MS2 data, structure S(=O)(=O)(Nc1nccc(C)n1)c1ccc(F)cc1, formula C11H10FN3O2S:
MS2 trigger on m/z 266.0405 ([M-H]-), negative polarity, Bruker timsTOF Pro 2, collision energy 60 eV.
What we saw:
Mass,Abund,Annotation
77.966,0.04,NO2S-
81.048,0.05,
92.026,1.00,C4H2N3-
106.041,0.60,C5H4N3-
108.058,0.67,
110.040,0.10,
135.038,0.04,
135.041,0.03,
Collision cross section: 154.6
